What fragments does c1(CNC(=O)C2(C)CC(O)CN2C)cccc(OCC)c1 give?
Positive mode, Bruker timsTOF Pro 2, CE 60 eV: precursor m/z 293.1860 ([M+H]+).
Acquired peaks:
79.0551 (Intensität 3) [C6H7+]
80.0501 (Intensität 11) [C5H6N+]
81.0580 (Intensität 15) [C5H7N+]
96.0815 (Intensität 100) [C6H10N+]
114.0921 (Intensität 28) [C6H12NO+]
CCS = 176.2
